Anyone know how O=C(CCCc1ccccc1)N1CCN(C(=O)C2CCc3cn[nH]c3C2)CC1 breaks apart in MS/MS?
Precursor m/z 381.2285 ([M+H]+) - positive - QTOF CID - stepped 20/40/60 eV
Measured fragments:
(381.230,1.00) C22H29N4O2+
(235.156,0.24) C12H19N4O+
(233.165,0.27) C14H21N2O+
(149.071,0.04) C8H9N2O+
(147.081,0.13) C10H11O+
(129.070,0.09) C10H9+
(128.062,0.02) C10H8+
(121.076,0.75) C7H9N2+
(94.065,0.09) C6H8N+
(91.054,0.19) C7H7+
(87.091,0.59) C4H11N2+
(77.038,0.02) C6H5+
Collision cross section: 182.3
